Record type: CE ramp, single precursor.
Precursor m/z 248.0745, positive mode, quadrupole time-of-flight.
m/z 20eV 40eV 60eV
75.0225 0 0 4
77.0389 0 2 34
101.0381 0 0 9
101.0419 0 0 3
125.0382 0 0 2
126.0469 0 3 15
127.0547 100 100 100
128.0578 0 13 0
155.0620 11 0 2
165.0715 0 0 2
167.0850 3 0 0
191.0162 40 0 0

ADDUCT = [M+H-H2O]+
FRAGMENTS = 191.0162 C10H7O2S+; 127.0547 C10H7+; 126.0469 C10H6+; 77.0389 C6H5+
FORMULA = C13H15NO3S
SMILES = CC(O)CNS(=O)(=O)c1ccc2ccccc2c1
